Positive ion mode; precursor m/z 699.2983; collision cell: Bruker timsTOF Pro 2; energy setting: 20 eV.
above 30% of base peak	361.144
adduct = [2M+Na]+
formula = C19H19FN4O
fragments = 361.144 C19H19FN4NaO+
